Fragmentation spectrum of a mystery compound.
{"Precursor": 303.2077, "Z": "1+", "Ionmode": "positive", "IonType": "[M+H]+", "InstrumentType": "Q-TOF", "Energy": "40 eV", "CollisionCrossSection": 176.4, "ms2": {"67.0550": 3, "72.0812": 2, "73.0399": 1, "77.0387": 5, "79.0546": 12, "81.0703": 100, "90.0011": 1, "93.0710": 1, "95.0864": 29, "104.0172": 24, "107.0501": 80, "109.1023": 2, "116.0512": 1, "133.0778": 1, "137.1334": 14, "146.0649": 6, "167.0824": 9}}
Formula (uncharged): C18H26N2O2
Connectivity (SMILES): CC1(C)C2CCC1(C)C(NC(=O)NCc1cccc(O)c1)C2
Annotated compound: 1-[(3-hydroxyphenyl)methyl]-3-{1,7,7-trimethylbicyclo[2.2.1]heptan-2-yl}urea
